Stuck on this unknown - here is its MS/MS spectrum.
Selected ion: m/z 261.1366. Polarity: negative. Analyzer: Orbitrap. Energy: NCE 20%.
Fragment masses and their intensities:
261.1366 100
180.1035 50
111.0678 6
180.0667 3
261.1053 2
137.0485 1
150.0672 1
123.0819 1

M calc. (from [M-H]-): 261.1366 + 1.0073 = 262.1439 Da
Within 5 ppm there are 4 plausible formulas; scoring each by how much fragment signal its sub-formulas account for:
C10H19FN4O3 -0.9 ppm, 93%
C11H23N2O3P -2.9 ppm, 84%
C13H18N4O2 +3.4 ppm, 100%
C12H23ClN2O2 -3.5 ppm, 2%
Looks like C13H18N4O2 is the answer: fragments fit, +3.4 ppm, RDBE 7.
Interpretation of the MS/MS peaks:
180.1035 C10H14NO2-, loss of C3H3N3
111.0678 C4H7N4-, loss of C9H10O2
Substructures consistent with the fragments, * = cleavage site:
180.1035 *N(C)C(=O)c1cc(C(C)C)oc1C
111.0678 *N(C)Cc1ncn[nH]1
All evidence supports C13H18N4O2 with the connectivity Cc1oc(C(C)C)cc1C(=O)N(C)Cc1ncn[nH]1.
